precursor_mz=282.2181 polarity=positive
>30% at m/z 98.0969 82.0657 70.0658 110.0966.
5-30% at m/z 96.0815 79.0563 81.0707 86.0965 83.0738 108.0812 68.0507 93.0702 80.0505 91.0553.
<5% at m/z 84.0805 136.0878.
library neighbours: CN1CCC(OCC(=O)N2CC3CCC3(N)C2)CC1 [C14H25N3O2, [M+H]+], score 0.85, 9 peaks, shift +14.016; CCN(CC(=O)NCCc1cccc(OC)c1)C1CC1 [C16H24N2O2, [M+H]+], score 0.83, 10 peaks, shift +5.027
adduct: [M+H]+
candidate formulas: C8H27N9S (-0.7 ppm), C15H27N3O2 (+1.8 ppm), C12H28FN3O3 (-2.3 ppm), C10H28ClN7 (+4.8 ppm), C8H24FN9O (+7.3 ppm)
formula: C15H27N3O2
precursor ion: C15H28N3O2+
groups: amide; secondary amine; tertiary amine; piperidine; pyrrolidine
name: N-{5-azaspiro[3.4]octan-8-yl}-2-[(1-methylpiperidin-4-yl)oxy]acetamide
smiles: CN1CCC(OCC(=O)NC2CCNC23CCC3)CC1
instrument: Bruker timsTOF Pro 2
collision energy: 60 eV
ccs: 171.9
